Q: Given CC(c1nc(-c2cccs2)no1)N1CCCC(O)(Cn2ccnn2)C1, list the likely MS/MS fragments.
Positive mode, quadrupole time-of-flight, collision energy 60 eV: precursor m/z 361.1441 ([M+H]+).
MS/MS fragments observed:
70.0655,12
71.0735,13
72.0812,6
82.0658,13
84.0812,21
96.0811,14
98.0603,35
98.0971,15
108.0812,14
110.0968,7
112.0759,34
113.0832,15
122.0966,21
124.1123,83
126.0917,100
140.1072,8
